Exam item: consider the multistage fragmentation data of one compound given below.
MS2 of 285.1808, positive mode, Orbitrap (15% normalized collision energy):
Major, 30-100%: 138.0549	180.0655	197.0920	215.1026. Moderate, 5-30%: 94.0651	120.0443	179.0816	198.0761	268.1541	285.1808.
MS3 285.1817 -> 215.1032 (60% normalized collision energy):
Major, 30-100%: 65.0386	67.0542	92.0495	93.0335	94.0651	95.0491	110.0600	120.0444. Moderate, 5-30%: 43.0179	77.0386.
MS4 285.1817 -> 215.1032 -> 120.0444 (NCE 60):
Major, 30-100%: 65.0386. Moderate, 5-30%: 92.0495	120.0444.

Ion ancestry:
C14H25N2O4+ -(C5H10)-> C9H15N2O4+ -(C2H9NO3)-> C7H6NO+
Q: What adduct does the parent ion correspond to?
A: [M+H]+
Q: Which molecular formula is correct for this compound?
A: C14H24N2O4
Q: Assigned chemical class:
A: Organic acids and derivatives > Carboxylic acids and derivatives > Amino acids, peptides, and analogues
Q: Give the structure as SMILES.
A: C(C)C(CC)OC1C=C(C(=O)O)CC(N)C1NC(C)=O
Q: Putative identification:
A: Oseltamivir acid
